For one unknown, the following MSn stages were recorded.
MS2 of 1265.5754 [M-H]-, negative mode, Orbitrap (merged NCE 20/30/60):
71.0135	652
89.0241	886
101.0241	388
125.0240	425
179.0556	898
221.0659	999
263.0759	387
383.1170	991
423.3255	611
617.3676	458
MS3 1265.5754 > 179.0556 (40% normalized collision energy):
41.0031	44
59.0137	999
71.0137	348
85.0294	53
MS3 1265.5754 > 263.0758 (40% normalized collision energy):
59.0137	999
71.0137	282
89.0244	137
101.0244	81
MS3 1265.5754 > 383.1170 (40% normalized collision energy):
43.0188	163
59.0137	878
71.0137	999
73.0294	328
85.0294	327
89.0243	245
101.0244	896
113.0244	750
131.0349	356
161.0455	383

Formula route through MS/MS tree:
C59H93O29- -(C53H82O23)-> C6H11O6-
C59H93O29- -(C49H78O21)-> C10H15O8-
C59H93O29- -(C45H70O17)-> C14H23O12-
Which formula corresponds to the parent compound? C59H94O29. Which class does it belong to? Lipids and lipid-like molecules > Prenol lipids > Terpene glycosides. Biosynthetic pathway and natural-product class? Terpenoids > Triterpenoids. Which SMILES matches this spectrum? CC1(C)CCC2(C(=O)OC3OC(COC4OC(CO)C(O)C(O)C4OC4OC(CO)C(O)C(O)C4O)C(O)C(OC4OC(CO)C(O)C(O)C4O)C3O)CCC3(C)C(=CCC4C5(C)CCC(OC6OCC(O)C(O)C6O)C(C)(C(=O)O)C5CCC43C)C2C1. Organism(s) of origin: Dianthus versicolor, Dianthus japonicus, Dianthus chinensis.
